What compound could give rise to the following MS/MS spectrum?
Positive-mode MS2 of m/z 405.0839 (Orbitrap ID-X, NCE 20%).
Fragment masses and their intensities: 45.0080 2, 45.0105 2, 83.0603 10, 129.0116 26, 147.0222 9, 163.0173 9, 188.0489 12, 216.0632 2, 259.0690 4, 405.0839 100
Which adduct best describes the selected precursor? [M+H]+. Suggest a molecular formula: C15H15F3N4O4S. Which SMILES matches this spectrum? Cn1cnc(S(=O)(=O)NC2CCN(c3cccc(OC(F)(F)F)c3)C2=O)c1. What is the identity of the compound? 1-methyl-N-{2-oxo-1-[3-(trifluoromethoxy)phenyl]pyrrolidin-3-yl}-1H-imidazole-4-sulfonamide.
